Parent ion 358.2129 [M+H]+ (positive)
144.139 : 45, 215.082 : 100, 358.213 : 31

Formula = C20H27N3O3
Precursor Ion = C20H28N3O3+
Fragments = 215.082 C12H11N2O2+, 144.139 C8H18NO+
Rdbe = 9
Smiles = CCOCC1CCCN(Cc2c[nH]nc2-c2ccc3c(c2)OCCO3)C1
Instrument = Bruker timsTOF Pro 2
Collision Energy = 20 eV
Ccs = 184.7
